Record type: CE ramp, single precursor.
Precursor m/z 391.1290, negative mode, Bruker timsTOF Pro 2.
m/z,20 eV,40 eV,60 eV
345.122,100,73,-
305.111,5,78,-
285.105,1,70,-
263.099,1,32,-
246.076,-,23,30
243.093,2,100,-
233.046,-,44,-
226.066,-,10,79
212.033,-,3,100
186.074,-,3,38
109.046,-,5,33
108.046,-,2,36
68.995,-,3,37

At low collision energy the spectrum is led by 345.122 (C16H17F4N2O2-); at high energy, 212.033 (C10H5F3NO-) takes over.
- Adduct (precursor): [M+HCOO]-
- Major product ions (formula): 345.122 C16H17F4N2O2-; 305.111 C16H15F2N2O2-; 243.093 C14H12FN2O-; 212.033 C10H5F3NO-; 109.046 C7H6F-; 108.046 C6H6NO-; 68.995 CF3-
- What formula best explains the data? C16H18F4N2O2
- SMILES: CC(=O)NC1CCC(C(F)(F)F)N(C(=O)c2cc(C)cc(F)c2)C1
- Compound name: N-[1-(3-fluoro-5-methylbenzoyl)-6-(trifluoromethyl)piperidin-3-yl]acetamide
